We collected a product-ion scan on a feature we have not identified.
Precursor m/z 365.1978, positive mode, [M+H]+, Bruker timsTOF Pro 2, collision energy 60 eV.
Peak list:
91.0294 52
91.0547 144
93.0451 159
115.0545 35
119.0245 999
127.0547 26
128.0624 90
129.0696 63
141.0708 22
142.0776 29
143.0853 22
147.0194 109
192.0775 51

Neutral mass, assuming [M+H]+: 365.1978 - 1.0073 = 364.1905 Da.
Mass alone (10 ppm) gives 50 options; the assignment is C21H24N4O2, error +1.6 ppm, RDBE 12.
Interpreting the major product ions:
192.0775 C9H10N3O2+, loss of C12H15N
147.0194 C7H3N2O2+, loss of C14H22N2
129.0696 C10H9+, loss of C11H16N4O2
128.0624 C10H8+, loss of C11H17N4O2
119.0245 C6H3N2O+, loss of C15H22N2O
115.0545 C9H7+, loss of C12H18N4O2
93.0451 C5H5N2+, loss of C16H20N2O2
91.0547 C7H7+, loss of C14H18N4O2; benzyl/tropylium
91.0294 C5H3N2+, loss of C16H22N2O2
Which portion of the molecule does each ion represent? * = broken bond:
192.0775 *C(=O)Nc1ccnc(C(=O)N(C)C)c1
147.0194 *C(=O)Nc1ccnc(C(*)=O)c1
93.0451 *Nc1ccnc(*)c1
91.0547 *C(*)c1ccccc1
The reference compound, CN(C)C(=O)c1cc(NC(=O)N2CC3(CCC3)C2c2ccccc2)ccn1, has the formula C21H24N4O2.
